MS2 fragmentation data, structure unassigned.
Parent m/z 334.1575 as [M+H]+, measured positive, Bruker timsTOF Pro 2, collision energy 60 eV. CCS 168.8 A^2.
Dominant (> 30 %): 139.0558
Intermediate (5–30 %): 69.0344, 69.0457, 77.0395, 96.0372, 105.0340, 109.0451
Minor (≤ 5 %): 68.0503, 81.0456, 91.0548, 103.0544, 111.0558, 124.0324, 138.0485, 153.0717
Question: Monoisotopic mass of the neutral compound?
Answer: 333.1489
Question: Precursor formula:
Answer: C17H21FN3O3+
Question: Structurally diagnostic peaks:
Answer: 109.0451 = fluorobenzyl, 91.0548 = benzyl/tropylium
Question: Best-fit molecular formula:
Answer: C17H20FN3O3
Question: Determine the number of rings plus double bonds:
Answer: 9
Question: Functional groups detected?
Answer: amide, alcohol, methoxy, benzene ring, pyrazole, aryl fluoride
Question: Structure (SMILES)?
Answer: COc1ccc(CCC(=O)NC2CC(O)C2n2cccn2)cc1F
